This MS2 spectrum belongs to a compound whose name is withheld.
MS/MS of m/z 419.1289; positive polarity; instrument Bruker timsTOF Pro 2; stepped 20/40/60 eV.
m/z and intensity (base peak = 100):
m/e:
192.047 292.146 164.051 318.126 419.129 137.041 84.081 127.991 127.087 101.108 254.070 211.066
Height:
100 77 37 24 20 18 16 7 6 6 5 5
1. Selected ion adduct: [M+H]+
2. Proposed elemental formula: C20H20ClFN4O3
3. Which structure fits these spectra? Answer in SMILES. COc1ccc(F)c2[nH]c(C(=O)NC3CCN(C(=O)c4cc(Cl)c[nH]4)CC3)cc12
4. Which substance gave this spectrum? N-[1-(4-chloro-1H-pyrrole-2-carbonyl)piperidin-4-yl]-7-fluoro-4-methoxy-1H-indole-2-carboxamide
